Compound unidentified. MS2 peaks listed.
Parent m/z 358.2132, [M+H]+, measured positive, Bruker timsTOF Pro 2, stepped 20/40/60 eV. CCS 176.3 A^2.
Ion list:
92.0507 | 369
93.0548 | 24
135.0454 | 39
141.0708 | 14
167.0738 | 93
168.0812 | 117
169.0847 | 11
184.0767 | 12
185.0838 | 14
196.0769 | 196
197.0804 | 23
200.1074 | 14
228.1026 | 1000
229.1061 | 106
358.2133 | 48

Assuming [M+H]+, subtracting the adduct gives 358.2132 - 1.0073 = 357.2059 Da for the neutral.
10 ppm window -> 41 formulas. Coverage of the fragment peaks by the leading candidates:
C11H29FN7O3P +1.6 ppm, 89%
C20H27N3O3 +1.9 ppm, 95%
C10H25F2N9O3 +3.0 ppm, 90%
C16H23N9O +9.4 ppm, 91%
Flag: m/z 135.0454 has no C16H23N9O-derived formula; C20H27N3O3 gives C8H7O2+.
C20H27N3O3 is favoured by the fragmentation data (+1.9 ppm; RDBE 9).
MS2 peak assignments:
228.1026 C14H14NO2+, loss of C6H14N2O
196.0769 C13H10NO+, loss of C7H18N2O2
168.0812 C12H10N+, loss of C8H18N2O3
167.0738 C12H9N+, loss of C8H19N2O3
135.0454 C8H7O2+, loss of C12H21N3O
92.0507 C6H6N+, loss of C14H22N2O3
The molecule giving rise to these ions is COc1cc(CNCC2CN(C)CCO2)ccc1OCc1ccncc1 (C20H27N3O3).
Closely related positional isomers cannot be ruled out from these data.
